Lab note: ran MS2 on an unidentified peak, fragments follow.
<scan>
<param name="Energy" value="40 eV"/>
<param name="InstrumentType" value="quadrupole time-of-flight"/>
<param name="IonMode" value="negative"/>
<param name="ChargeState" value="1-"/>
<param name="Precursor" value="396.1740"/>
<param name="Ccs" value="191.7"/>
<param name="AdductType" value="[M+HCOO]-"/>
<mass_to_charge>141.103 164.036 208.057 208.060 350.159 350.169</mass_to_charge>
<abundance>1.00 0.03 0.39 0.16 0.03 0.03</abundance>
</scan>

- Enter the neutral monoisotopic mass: 351.1758
- Precursor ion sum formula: C19H24F2N3O4-
- What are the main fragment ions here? 141.103 C7H13N2O-
- m/z 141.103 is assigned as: C7H13N2O-
- Which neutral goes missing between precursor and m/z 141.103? C12H11F2NO3
- What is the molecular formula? C18H23F2N3O2
- Sum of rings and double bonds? 8
- Functional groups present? amide, aniline nitrogen, benzene ring, piperidine, aryl fluoride
- What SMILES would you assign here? O=C(CN1CCCc2cc(F)c(F)cc21)N1CCCC(NC(C)=O)C1
